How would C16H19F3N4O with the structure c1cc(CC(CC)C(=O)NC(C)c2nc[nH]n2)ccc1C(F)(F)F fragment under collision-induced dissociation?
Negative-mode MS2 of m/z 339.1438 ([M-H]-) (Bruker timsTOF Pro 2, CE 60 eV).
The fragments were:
68.0259=3 C2H2N3-,
94.0419=100,
111.0690=17,
145.0272=16 C7H4F3-,
159.0595=3,
161.0760=6 C11H10F-,
161.0804=3,
179.0677=3 C11H9F2-,
198.0280=3
CCS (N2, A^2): 181.2
